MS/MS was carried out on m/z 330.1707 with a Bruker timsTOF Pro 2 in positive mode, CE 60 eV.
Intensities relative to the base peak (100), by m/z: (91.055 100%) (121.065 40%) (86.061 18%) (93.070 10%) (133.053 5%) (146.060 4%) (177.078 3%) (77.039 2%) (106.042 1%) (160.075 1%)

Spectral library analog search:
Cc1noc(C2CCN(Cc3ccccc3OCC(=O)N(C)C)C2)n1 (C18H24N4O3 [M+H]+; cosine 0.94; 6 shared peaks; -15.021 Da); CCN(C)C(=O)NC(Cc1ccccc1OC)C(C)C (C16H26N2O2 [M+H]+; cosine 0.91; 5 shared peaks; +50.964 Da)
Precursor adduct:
[M+H]+
Candidate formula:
C19H23NO4
Give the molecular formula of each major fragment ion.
121.065 C8H9O+; 91.055 C7H7+; 86.061 C4H8NO+
Informative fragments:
91.055 = benzyl/tropylium, 77.039 = phenyl
Structure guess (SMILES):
c1ccc(CC(=O)N2CCOCC2c2ccc(CC)o2)c(OC)c1
